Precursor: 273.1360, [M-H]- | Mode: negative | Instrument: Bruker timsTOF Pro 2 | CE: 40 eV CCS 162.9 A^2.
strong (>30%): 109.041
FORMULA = C14H18N4O2
SMILES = Oc1cccnc1NC(=O)CCc1c(C)nn(C)c1C
